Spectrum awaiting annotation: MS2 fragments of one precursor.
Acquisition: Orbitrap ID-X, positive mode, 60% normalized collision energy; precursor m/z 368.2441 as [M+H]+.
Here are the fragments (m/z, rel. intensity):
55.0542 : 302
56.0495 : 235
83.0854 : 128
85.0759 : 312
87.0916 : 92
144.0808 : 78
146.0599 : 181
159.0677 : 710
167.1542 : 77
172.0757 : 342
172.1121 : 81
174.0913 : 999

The [M+H]+ assignment implies a neutral mass of 368.2441 - 1.0073 = 367.2368 Da.
Tolerance 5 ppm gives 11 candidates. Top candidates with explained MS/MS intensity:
C21H29N5O -1.1 ppm, 100%
C13H31ClFN9 -1.8 ppm, 42%
C18H30FN5O2 -4.2 ppm, 90%
Fragments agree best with C21H29N5O, which has 10 rings plus double bonds and a -1.1 ppm error.
How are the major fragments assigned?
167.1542 C10H19N2+, loss of C11H11N3O
83.0854 C6H11+, loss of C15H19N5O
56.0495 C3H6N+, loss of C18H24N4O
55.0542 C4H7+, loss of C17H23N5O
Suggested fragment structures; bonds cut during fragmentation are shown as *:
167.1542 *N1CCC(N2CCCCC2)CC1
Hence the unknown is c1(CC)ccc(-n2cc(C(=O)N3CCC(N4CCCCC4)CC3)nn2)cc1, corresponding to C21H29N5O.
